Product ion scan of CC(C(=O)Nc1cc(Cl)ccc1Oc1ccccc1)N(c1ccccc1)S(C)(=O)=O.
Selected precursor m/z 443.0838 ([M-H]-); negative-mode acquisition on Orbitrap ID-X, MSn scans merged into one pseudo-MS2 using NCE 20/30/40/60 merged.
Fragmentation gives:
41.0031 11
60.9752 16 CHOS-
63.9620 5 O2S-
78.9854 7 CH3O2S-
91.0428 2 C6H5N-
92.0506 3 C6H6N-
130.0663 5 C9H8N-
146.0612 2 C9H8NO-
170.0275 3 C7H8NO2S-
181.0534 2
182.0611 2 C12H8NO-
218.0377 100 C12H9ClNO-
224.0385 75 C10H10NO3S-
349.0422 4 C16H14ClN2O3S-
365.1079 6 C21H18ClN2O2-
